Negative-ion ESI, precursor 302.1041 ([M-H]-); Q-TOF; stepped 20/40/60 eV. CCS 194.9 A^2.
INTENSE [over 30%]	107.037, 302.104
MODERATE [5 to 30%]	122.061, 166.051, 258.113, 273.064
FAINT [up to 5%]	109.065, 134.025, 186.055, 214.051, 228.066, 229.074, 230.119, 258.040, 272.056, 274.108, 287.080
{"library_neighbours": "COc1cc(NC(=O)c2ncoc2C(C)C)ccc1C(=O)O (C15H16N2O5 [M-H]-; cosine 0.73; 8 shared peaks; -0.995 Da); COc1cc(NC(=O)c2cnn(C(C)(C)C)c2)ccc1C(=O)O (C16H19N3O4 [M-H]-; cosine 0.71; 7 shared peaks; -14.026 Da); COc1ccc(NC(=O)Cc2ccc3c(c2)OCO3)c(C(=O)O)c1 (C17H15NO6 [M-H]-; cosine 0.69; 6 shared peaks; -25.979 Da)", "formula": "C16H17NO5", "name": "2-methoxy-4-(2-propylfuran-3-amido)benzoic acid", "smiles": "CCCc1occc1C(=O)Nc1ccc(C(=O)O)c(OC)c1"}
